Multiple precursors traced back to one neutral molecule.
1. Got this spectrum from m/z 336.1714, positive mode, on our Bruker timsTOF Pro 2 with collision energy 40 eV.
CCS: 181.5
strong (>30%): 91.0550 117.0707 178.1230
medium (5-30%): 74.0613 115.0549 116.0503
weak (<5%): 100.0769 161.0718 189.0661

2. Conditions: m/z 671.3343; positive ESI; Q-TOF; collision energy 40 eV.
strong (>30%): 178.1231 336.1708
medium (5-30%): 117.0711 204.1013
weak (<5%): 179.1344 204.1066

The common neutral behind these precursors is 335.1641 from 336.1714 as [M+H]+, 335.1635 from 671.3343 as [2M+H]+.
Question: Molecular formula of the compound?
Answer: C20H21N3O2
Question: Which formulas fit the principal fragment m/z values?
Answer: from the [2M+H]+ precursor, 336.1708 C20H22N3O2+, 204.1013 C12H14NO2+, 178.1231 C11H16NO+, 117.0711 C9H9+
Question: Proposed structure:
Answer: N#Cc1cccc(CNC(=O)N2CCOC(Cc3ccccc3)C2)c1
